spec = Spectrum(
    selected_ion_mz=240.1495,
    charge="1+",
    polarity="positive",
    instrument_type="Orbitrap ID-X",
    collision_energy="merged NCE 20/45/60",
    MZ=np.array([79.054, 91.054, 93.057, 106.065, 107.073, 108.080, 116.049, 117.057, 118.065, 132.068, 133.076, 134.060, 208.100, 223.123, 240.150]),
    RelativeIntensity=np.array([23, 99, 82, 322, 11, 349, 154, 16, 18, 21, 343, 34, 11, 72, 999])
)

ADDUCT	[M+H]+
CANDIDATE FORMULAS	C15H17N3 (-0.1 ppm), C7H21N5O2S (+2.6 ppm), C12H18FN3O (-4.9 ppm)
FORMULA	C15H17N3
FRAGMENTS	133.076 C8H9N2+; 116.049 C8H6N+; 108.080 C7H10N+; 106.065 C7H8N+; 91.054 C7H7+
GROUPS	aniline nitrogen; guanidine; benzene ring
SMILES	C(N)(=Nc1ccccc1C)Nc1ccccc1C
NAME	1,3-Di-o-tolylguanidine
